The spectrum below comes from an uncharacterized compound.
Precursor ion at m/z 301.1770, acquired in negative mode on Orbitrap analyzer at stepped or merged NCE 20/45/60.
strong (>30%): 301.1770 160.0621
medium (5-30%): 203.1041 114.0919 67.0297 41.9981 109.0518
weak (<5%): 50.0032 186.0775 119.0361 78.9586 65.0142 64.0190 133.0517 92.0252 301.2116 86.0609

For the [M-H]- case the neutral comes to 301.1770 + 1.0073 = 302.1843 Da.
Candidates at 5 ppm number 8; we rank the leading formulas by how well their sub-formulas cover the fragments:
C15H22N6O -4.1 ppm, 98%
C14H26N2O5 +0.3 ppm, 26%
C15H27FN2OS +4.8 ppm, 26%
C15H30N2S2 -2.5 ppm, 12%
C17H25F3O -4.9 ppm, 11%
Unlike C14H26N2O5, C15H22N6O can explain m/z 133.0517, namely as C6H5N4-.
Going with C15H22N6O here - most fragments fit it, -4.1 ppm off, RDBE 8.
Key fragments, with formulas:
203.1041 C9H11N6-, loss of C6H10O
186.0775 C9H8N5-, loss of C6H13NO
160.0621 C7H6N5-, loss of C8H15NO
114.0919 C6H12NO-, loss of C9H9N5
67.0297 C3H3N2-, loss of C12H18N4O
50.0032 C3N-, loss of C12H21N5O
41.9981 CNO-, loss of C14H21N5; cyanate
The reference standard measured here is 2-ethyl-N-(2-{[6-(1H-pyrazol-1-yl)-3-pyridazinyl]amino}ethyl)butanamide, C15H22N6O, CCC(CC)C(=O)NCCNc1ccc(-n2cccn2)nn1.
